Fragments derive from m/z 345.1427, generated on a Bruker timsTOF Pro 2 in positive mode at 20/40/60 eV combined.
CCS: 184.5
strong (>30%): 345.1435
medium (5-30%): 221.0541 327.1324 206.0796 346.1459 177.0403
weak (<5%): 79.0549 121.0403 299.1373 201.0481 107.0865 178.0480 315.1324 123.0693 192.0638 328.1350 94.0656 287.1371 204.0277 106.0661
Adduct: [M+H]+
Neutral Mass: 344.1348
Formula: C16H19F3N2O3
Precursor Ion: C16H20F3N2O3+
Fragments: 327.1324 C16H18F3N2O2+; 221.0541 C8H8F3N2O2+; 177.0403 C7H6F3NO+
Smiles: O=C(NC1CCOC12CCCC2)c1ccnc(OCC(F)(F)F)c1
Name: N-{1-oxaspiro[4.4]nonan-4-yl}-2-(2,2,2-trifluoroethoxy)pyridine-4-carboxamide
